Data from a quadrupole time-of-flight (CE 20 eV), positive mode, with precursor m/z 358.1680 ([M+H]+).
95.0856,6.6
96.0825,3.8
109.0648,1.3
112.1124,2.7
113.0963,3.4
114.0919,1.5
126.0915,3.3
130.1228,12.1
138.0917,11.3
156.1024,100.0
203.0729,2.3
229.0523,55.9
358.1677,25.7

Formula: C18H20FN5O2
Fragments: 229.0523 C11H6FN4O+; 156.1024 C8H14NO2+; 138.0917 C8H12NO+; 130.1228 C7H16NO+; 95.0856 C7H11+
Smiles: N#Cc1c(F)cccc1-n1ccc(NC(=O)N2CCC(CCO)CC2)n1
